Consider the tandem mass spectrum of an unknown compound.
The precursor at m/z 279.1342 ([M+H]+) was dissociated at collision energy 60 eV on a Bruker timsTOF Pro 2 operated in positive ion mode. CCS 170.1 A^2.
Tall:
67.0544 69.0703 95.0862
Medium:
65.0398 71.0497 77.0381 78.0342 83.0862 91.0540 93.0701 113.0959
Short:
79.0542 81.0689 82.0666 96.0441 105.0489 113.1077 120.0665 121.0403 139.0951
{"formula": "C14H18N2O4", "smiles": "CC(NC(=O)c1ccc(C(=O)O)nc1)C1CCOCC1"}
